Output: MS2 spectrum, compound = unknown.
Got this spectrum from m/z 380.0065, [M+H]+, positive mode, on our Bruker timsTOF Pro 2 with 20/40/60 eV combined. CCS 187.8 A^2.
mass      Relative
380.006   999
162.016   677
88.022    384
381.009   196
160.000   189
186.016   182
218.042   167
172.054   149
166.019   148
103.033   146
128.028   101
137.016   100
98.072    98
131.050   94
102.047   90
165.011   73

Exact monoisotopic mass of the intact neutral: 378.9983
Which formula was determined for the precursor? C13H16Cl2N3O2S2+
Note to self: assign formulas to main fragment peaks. 218.042 C7H12N3OS2+, 186.016 C6H8N3S2+, 162.016 C4H8N3S2+, 160.000 C4H6N3S2+, 128.028 C4H6N3S+
What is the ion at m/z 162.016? C4H8N3S2+
Loss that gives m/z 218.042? C6H4Cl2O
Assigned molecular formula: C13H15Cl2N3O2S2
RDBE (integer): 7
Groups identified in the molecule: alcohol, thioether, benzene ring, aryl chloride
Write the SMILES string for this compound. CCNc1nnc(SCC(O)COc2ccc(Cl)cc2Cl)s1
